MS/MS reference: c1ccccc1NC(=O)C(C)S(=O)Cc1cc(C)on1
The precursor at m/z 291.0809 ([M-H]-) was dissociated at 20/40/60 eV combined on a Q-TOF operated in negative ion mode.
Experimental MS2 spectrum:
82.0305	6
92.0502	100
141.9971	5
148.0767	12
154.0336	5
